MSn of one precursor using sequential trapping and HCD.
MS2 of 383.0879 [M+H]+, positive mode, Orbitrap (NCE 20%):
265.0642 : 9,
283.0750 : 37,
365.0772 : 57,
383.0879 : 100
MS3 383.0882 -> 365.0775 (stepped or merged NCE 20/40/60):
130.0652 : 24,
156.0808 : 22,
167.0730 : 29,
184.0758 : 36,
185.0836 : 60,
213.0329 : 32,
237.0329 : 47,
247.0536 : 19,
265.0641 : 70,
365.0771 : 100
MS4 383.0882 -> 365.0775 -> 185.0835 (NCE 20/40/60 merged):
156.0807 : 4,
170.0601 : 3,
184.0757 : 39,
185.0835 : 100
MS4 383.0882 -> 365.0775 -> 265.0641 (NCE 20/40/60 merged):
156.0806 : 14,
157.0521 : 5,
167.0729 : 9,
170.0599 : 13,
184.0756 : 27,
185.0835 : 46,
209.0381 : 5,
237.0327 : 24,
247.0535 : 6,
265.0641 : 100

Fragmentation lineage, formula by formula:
C14H18F3N2O5S+ -(H2O)-> C14H16F3N2O4S+ -(C2H5F3NO3S)-> C12H11NO+
C14H18F3N2O5S+ -(H2O)-> C14H16F3N2O4S+ -(C2H3F3O)-> C12H13N2O3S+
Neutral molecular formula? C14H17F3N2O5S. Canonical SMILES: NS(=O)(=O)c1ccc(N2CCCC(OCC(F)(F)F)C2)c(C(=O)O)c1. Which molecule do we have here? 5-sulfamoyl-2-[3-(2,2,2-trifluoroethoxy)piperidin-1-yl]benzoic acid.
